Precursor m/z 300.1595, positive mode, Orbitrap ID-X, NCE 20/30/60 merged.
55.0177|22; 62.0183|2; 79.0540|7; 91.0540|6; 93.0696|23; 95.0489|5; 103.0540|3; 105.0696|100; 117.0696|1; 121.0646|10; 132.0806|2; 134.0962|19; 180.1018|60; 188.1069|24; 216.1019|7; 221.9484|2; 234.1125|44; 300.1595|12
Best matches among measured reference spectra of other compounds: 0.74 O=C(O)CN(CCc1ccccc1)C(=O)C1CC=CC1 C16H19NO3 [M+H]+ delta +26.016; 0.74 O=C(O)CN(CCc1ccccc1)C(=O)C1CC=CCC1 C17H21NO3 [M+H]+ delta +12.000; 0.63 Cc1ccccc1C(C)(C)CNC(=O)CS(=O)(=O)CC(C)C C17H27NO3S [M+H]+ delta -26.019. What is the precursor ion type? [M+H]+. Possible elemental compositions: C18H21NO3 (+0.3 ppm), C11H21N7OS (-2.0 ppm), C12H27Cl2N3O (-3.0 ppm); 14 CHNOPSFCl formulas within 5 ppm. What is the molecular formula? C18H21NO3. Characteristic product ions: 91.0540 = benzyl/tropylium. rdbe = 9. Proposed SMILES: O=C(O)CN(CCc1ccccc1)C(=O)C1CC2C=CC1C2.
